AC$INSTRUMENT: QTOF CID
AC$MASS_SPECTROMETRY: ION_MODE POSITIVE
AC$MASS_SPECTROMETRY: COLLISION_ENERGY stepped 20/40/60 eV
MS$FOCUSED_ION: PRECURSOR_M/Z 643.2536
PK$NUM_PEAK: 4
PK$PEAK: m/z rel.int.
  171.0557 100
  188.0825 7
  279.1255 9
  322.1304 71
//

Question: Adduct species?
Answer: [2M+H]+
Question: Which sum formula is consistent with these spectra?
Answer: C17H15N5O2
Question: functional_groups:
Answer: amide; urea; benzene ring; pyrazole
Question: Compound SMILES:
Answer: NC(=O)Nc1ccc(NC(=O)c2ccn(-c3ccccc3)n2)cc1
